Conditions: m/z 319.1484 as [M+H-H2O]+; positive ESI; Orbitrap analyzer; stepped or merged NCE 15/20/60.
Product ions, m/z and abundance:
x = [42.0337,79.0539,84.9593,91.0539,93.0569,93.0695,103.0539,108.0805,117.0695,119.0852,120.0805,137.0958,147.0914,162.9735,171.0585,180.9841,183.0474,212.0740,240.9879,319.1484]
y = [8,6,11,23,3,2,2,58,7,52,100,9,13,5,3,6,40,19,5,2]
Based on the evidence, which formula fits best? C17H24N2O3S
Which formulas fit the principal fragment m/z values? 183.0474 C9H11O2S+; 120.0805 C8H10N+; 119.0852 C9H11+; 108.0805 C7H10N+; 91.0539 C7H7+
Q: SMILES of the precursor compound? Cc1cc(C)c(S(=O)(=O)NCCC(O)c2cccn2C)cc1C
